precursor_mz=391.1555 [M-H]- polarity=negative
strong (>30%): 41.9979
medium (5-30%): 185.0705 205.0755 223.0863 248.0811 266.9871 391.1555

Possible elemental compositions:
C13H29FN2O8S (-0.2 ppm), C17H24N6O3S (-0.7 ppm), C12H25ClN10OS (+1.5 ppm), C25H20N4O (-2.4 ppm); 64 CHNOPSFCl formulas within 5 ppm
What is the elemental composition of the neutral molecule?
C25H20N4O
Annotated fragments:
248.0811 C15H10N3O-; 205.0755 C14H9N2-; 185.0705 C11H9N2O-; 41.9979 CNO-
Which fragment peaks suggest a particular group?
41.9979 = cyanate
What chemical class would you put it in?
Quinoline carboxamides
Predicted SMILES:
c1ccc(-c2cc(C(=O)NCCc3c[nH]c4ccccc34)c3ccccc3n2)nc1
MS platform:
Orbitrap ID-X
Collision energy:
NCE 30
